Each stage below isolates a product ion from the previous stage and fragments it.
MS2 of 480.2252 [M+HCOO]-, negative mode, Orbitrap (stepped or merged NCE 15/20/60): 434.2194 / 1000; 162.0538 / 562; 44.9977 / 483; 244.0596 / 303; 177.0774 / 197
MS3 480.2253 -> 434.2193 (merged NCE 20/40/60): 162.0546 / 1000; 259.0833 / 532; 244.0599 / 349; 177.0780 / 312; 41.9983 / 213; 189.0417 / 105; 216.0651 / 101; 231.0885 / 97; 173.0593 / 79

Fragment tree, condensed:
C25H30N5O5- -(CH2O2)-> C24H28N5O3-
Proposed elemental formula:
C24H29N5O3
Structure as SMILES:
Cn1c(=O)n(C)c2nc(NC(=O)CCC(=O)N3CCC(C)(c4ccccc4)CC3)ccc21
